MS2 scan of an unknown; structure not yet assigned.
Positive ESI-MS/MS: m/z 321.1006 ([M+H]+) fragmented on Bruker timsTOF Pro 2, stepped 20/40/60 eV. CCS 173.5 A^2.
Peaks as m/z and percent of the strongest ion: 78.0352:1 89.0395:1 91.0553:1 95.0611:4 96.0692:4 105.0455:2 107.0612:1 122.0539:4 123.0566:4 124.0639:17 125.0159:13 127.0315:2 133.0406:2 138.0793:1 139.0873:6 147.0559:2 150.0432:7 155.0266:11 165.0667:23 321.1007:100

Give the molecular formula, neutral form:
C16H17ClN2O3
What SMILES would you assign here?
COc1ccc(NC(=O)Cc2c(Cl)cccc2OC)c(C)n1
